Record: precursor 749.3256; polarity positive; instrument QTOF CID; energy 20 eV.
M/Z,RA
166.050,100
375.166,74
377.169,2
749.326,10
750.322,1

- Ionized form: [2M+H]+
- Proposed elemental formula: C18H22N4O5
- Index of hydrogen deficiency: 10
- Structural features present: amide; pyridine; morpholine
- Propose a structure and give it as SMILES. Cc1cc(O)cc(=O)n1CC(=O)N1CCOC(C)C1c1nc(C2CC2)no1
